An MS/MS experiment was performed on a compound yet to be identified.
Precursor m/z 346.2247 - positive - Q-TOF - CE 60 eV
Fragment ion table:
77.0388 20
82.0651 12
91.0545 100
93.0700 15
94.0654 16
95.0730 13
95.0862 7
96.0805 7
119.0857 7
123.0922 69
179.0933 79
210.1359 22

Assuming [M+H]+, what neutral mass results? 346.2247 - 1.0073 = 345.2174 Da.
Taking C18H27N5O2 from the 18 candidates at 10 ppm (+2.7 ppm error, RDBE 8).
Fragments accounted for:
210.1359 C9H16N5O+, loss of C9H12O
179.0933 C8H11N4O+, loss of C10H17NO
94.0654 C6H8N+, loss of C12H20N4O2
91.0545 C7H7+, loss of C11H21N5O2
77.0388 C6H5+, loss of C12H23N5O2
Which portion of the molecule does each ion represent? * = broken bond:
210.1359 *N1CCC(c2n[nH]c(C(=O)NC)n2)CC1
Note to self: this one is CNC(=O)c1nc(C2CCN(C(=O)C3CC3C3CCCC3)CC2)n[nH]1, C18H27N5O2.
The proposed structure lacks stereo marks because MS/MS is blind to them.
